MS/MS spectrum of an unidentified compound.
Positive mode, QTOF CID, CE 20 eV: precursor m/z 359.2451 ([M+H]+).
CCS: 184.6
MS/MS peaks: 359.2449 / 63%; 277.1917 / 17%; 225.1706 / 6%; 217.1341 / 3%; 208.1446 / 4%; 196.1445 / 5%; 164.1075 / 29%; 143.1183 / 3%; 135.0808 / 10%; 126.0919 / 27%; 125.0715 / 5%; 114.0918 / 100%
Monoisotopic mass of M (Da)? 358.2369
The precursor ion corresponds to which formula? C20H31N4O2+
Propose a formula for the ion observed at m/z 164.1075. C10H14NO+
What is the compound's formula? C20H30N4O2
In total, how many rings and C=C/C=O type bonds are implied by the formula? 8
Annotated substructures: alcohol; secondary amine; tertiary amine; benzene ring; morpholine; imidazole
Please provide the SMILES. C1CN(CC)C(c2nccn2C)C(CNC(C)c2cccc(CO)c2)O1
Compound: {3-[1-({[(2S,3S)-4-ethyl-3-(1-methyl-1H-imidazol-2-yl)morpholin-2-yl]methyl}amino)ethyl]phenyl}methanol
